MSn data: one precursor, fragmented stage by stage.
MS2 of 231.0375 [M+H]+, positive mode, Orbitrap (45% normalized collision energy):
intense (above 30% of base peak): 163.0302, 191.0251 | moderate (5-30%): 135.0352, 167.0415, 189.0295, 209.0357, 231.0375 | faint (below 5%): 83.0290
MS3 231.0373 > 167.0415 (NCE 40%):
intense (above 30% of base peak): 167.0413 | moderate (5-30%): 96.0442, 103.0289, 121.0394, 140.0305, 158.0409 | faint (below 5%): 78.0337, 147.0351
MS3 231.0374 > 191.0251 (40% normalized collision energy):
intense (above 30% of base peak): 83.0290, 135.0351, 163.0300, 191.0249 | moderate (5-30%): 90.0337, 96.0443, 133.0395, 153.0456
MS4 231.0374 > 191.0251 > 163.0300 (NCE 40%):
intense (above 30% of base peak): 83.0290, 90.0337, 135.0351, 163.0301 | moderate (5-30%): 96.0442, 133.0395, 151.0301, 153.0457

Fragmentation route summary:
C9H6F3N2O2+ -(CHFO2)-> C8H5F2N2+
C9H6F3N2O2+ -(F2H2)-> C9H4FN2O2+ -(CO)-> C8H4FN2O+
1. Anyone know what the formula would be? C9H5F3N2O2
2. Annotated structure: O=C(O)c1c(C(F)(F)F)nc2ccccn12
